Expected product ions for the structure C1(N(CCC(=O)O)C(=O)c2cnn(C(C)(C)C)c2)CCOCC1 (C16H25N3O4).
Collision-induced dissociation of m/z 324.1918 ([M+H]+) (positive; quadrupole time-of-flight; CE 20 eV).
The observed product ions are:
strong (>30%): 151.0873 [C8H11N2O+]
medium (5-30%): 95.0244 [C4H3N2O+] 114.0916 [C6H12NO+] 169.0978 324.1925 [C16H26N3O4+]
weak (<5%): 113.0351 156.1024 [C8H14NO2+] 268.1314 [C12H18N3O4+] 306.1817 [C16H24N3O3+]
